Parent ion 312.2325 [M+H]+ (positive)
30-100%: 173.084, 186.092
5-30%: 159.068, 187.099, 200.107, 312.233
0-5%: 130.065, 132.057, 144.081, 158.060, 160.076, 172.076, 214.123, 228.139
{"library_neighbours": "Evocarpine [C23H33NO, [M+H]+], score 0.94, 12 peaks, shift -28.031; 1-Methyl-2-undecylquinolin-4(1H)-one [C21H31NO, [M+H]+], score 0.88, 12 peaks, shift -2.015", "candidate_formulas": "C13H31ClFN5 (+0.1 ppm), C21H29NO (+1.0 ppm), C18H30FNO2 (-2.7 ppm), C11H30FN7S (-4.9 ppm); 5 CHNOPSFCl formulas within 5 ppm", "formula": "C21H29NO", "precursor_ion": "C21H30NO+", "class": "Quinolones and derivatives", "smiles": "CCCCC=CCCCCCc1cc(=O)c2ccccc2n1C", "name": "(Z)-1-Methyl-2-(undec-6-enyl)quinolin-4(1H)-one", "reported_from": "Tetradium ruticarpum", "instrument": "Orbitrap ID-X", "collision_energy": "NCE 60"}
